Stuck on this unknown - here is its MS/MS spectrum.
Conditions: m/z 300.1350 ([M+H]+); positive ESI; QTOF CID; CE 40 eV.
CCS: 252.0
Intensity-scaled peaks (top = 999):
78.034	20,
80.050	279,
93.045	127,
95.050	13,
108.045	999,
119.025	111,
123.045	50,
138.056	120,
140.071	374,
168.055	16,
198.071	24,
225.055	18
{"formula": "C16H17N3O3", "smiles": "COc1ccc(NC(=O)c2cc(C#N)c[nH]2)cc1OC(C)C"}
